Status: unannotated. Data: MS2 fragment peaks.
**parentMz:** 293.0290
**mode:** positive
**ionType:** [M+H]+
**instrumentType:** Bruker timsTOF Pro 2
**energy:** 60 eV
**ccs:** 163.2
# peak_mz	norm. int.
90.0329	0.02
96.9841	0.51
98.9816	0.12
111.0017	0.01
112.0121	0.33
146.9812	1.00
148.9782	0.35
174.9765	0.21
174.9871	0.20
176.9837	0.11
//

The [M+H]+ assignment implies a neutral mass of 293.0290 - 1.0073 = 292.0217 Da.
Accurate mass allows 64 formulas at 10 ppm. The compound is C14H7ClF2N2O (+0.8 ppm, 11 rings plus double bonds).
Sub-formulas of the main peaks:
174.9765 C7H2ClF2O+, loss of C7H6N2
146.9812 C6H2ClF2+, loss of C8H6N2O
112.0121 C6H2F2+, loss of C8H6ClN2O
These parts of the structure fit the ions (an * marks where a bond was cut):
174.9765 *C(=O)c1cc(F)c(F)cc1Cl
146.9812 *c1cc(F)c(F)cc1Cl
112.0121 *c1cc(F)c(F)cc1*
The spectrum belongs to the C14H7ClF2N2O compound N#Cc1ccc(NC(=O)c2cc(F)c(F)cc2Cl)cc1.
